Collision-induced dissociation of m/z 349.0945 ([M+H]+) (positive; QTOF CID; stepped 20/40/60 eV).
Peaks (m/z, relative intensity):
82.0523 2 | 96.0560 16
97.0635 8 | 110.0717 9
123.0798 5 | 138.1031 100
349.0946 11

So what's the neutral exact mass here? 348.0868. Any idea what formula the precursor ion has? C13H16F3N4O2S+. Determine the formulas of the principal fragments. 138.1031 C7H12N3+; 96.0560 C4H6N3+. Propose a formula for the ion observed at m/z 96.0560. C4H6N3+. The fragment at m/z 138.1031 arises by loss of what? C6H4F3NO2S. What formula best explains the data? C13H15F3N4O2S. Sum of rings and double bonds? 7. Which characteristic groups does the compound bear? sulfonamide; benzene ring; aryl fluoride. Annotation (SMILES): Cc1nnc(C(NS(=O)(=O)c2cc(F)c(F)c(F)c2)C(C)C)[nH]1.
